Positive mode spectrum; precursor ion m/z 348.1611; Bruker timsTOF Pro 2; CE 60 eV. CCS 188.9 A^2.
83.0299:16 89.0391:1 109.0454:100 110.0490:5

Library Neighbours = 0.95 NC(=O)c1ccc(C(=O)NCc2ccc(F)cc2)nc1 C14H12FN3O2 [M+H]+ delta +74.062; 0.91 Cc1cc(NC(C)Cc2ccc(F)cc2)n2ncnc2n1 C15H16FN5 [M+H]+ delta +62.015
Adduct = [M+H]+
Formula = C19H22FNO4
Precursor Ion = C19H23FNO4+
Diagnostic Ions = 109.0454 = fluorobenzyl
Rdbe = 9
Smiles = O=C(O)C12CC(C(=O)N3CCC(OCc4ccc(F)cc4)CC3)(C1)C2
